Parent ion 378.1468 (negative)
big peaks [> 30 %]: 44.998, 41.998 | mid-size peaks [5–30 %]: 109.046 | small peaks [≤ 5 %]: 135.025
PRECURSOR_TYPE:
[M+HCOO]-
Based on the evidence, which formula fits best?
C17H20FN3O3
Annotated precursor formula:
C18H21FN3O5-
Which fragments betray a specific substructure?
41.998 = cyanate
Assigned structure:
c1(C)noc(C2CC(O)C(CNC(=O)Cc3ccc(F)cc3)C2)n1
Instrument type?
Orbitrap ID-X
Which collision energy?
NCE 60%
